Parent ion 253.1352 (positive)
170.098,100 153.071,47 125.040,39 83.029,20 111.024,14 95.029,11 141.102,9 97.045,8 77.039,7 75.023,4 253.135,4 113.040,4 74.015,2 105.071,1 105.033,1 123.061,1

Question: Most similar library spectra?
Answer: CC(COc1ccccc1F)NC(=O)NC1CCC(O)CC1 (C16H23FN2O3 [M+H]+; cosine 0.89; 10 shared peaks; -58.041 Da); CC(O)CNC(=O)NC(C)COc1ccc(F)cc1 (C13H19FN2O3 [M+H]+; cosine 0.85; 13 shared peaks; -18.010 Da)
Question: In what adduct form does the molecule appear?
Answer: [M+H]+
Question: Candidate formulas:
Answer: C15H21ClO (-0.7 ppm), C13H17FN2O2 (+2.1 ppm), C16H16N2O (+6.6 ppm), C6H14F2N8O (+8.2 ppm); 12 CHNOPSFCl formulas within 10 ppm
Question: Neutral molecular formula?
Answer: C13H17FN2O2
Question: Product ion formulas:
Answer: 170.098 C9H13FNO+, 153.071 C9H10FO+, 125.040 C7H6FO+, 111.024 C6H4FO+, 83.029 C5H4F+
Question: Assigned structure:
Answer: c1cccc(F)c1OCC(C)NC(=O)NCC=C
Question: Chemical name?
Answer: 1-[1-(2-fluorophenoxy)propan-2-yl]-3-(prop-2-en-1-yl)urea
Question: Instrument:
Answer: Bruker timsTOF Pro 2
Question: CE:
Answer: stepped 20/40/60 eV
Question: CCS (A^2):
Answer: 155.2
